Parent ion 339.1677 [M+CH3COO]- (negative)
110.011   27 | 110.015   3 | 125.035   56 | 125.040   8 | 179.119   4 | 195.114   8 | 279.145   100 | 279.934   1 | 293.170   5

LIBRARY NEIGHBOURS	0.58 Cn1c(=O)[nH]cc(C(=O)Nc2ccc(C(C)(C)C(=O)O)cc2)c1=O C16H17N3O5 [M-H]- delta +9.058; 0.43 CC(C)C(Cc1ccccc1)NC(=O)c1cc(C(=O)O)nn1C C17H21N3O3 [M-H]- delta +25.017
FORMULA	C13H20N4O3
FRAGMENTS	279.145 C13H19N4O3-, 125.035 C5H5N2O2-
SMILES	n1cnc(OC)c(C(=O)NCC2CCCNC2)c1OC
INSTRUMENT	Bruker timsTOF Pro 2
COLLISION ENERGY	40 eV
CCS	188.1
